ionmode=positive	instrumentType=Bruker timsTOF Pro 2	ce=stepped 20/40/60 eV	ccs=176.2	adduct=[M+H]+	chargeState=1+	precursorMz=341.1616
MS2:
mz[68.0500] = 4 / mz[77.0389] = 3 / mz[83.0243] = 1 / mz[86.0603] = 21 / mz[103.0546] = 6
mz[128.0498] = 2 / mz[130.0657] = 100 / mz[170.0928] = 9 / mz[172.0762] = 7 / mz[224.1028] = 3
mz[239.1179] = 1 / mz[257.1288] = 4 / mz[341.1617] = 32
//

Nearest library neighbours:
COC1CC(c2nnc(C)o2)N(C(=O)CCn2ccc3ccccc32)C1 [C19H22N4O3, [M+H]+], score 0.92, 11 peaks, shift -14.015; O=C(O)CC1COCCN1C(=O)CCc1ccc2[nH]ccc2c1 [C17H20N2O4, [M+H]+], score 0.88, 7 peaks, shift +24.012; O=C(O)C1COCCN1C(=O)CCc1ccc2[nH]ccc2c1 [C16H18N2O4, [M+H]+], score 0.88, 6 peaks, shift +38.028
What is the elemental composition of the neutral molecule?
C18H20N4O3
Exercise: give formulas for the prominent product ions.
172.0762 C11H10NO+; 170.0928 C7H12N3O2+; 130.0657 C9H8N+; 86.0603 C4H8NO+; 68.0500 C4H6N+
Groups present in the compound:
amide, alcohol, benzene ring, indole, pyrrolidine
Suggested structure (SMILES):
Cc1noc(C2CC(O)CN2C(=O)CCn2ccc3ccccc32)n1
